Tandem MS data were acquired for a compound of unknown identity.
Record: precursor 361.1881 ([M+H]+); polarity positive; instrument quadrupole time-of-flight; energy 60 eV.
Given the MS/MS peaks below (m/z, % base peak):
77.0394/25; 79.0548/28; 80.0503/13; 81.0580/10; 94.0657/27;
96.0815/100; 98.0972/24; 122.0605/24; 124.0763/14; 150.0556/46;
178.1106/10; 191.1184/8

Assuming [M+H]+, subtracting the adduct gives 361.1881 - 1.0073 = 360.1808 Da for the neutral.
Within 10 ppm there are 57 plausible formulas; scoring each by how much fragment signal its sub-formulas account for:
C15H25FN4O5 -0.2 ppm, 100%
C11H24N10O2S +1.1 ppm, 100%
C18H24N4O4 +3.0 ppm, 100%
Result: C18H24N4O4 (+3.0 ppm, RDBE 9). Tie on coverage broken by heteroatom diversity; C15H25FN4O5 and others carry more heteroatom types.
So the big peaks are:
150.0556 C8H8NO2+, loss of C10H17N3O2
124.0763 C7H10NO+, loss of C11H15N3O3
122.0605 C7H8NO+, loss of C11H17N3O3
98.0972 C6H12N+, loss of C12H13N3O4
96.0815 C6H10N+, loss of C12H15N3O4
94.0657 C6H8N+, loss of C12H17N3O4
80.0503 C5H6N+, loss of C13H19N3O4
79.0548 C6H7+, loss of C12H18N4O4
77.0394 C6H5+, loss of C12H20N4O4
Bond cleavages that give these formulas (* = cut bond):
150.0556 *C(=O)c1noc2c1CCCC2
124.0763 *c1noc2c1CCCC2
122.0605 *c1noc2c1CCCC2
98.0972 *C1CCCCCN1*
The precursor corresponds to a C18H24N4O4 species with structure COCc1nc(C2CCCCCN2C(=O)c2noc3c2CCCC3)no1.
